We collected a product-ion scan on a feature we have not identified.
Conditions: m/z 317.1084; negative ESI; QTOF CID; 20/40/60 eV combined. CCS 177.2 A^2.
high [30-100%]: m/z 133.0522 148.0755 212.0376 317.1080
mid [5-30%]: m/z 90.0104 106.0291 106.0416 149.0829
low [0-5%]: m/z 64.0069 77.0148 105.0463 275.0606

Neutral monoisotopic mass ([M-H]-): 317.1084 + 1.0073 = 318.1157 Da
Taking C15H18N4O2S from the 58 candidates at 10 ppm (+2.0 ppm error, RDBE 9).
Can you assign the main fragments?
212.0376 C7H8N4O2S-, loss of C8H9
149.0829 C7H9N4-, loss of C8H8O2S
133.0522 C6H5N4-, loss of C9H12O2S
90.0104 C4N3-, loss of C11H17NO2S
So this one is N-[4-cyano-1-(propan-2-yl)-1H-pyrazol-3-yl]-1-(2-methylphenyl)methanesulfonamide, C15H18N4O2S, with SMILES Cc1ccccc1CS(=O)(=O)Nc1nn(C(C)C)cc1C#N.
